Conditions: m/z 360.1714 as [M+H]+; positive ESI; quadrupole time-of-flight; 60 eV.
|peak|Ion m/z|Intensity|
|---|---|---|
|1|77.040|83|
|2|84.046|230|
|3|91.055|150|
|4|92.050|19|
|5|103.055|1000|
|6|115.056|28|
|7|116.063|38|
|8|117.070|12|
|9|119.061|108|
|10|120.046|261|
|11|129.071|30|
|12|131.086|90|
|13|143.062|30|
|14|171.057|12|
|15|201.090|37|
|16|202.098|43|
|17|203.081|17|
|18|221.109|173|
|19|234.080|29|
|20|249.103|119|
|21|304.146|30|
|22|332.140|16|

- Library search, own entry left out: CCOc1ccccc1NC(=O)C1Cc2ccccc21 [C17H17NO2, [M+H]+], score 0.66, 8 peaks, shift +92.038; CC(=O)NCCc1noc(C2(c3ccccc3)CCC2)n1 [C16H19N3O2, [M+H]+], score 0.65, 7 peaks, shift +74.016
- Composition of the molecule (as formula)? C22H21N3O2
- Molecular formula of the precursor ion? C22H22N3O2+
- Note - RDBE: 14
- Structure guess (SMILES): Cc1cc(=O)[nH]c(-c2ccc(NC(=O)C3(c4ccccc4)CCC3)cc2)n1
